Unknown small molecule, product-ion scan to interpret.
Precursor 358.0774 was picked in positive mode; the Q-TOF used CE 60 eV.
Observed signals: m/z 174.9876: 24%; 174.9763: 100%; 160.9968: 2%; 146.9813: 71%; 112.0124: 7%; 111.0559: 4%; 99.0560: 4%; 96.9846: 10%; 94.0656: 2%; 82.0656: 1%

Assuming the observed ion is [M+H]+, M is 358.0774 - 1.0073 = 357.0701 Da.
Taking C15H14ClF2N3O3 from the 121 candidates at 10 ppm (+2.7 ppm error, RDBE 9).
Fragment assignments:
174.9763 C7H2ClF2O+, loss of C8H13N3O2
146.9813 C6H2ClF2+, loss of C9H13N3O3
99.0560 C4H7N2O+, loss of C11H8ClF2NO2
Structural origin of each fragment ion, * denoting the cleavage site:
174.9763 *C(=O)c1ccc(F)c(Cl)c1F
146.9813 *c1ccc(F)c(Cl)c1F
99.0560 *Oc1cnn(C)c1
It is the C15H14ClF2N3O3 compound drawn as O=C(NC1COCC1Oc1cnn(C)c1)c1ccc(F)c(Cl)c1F.
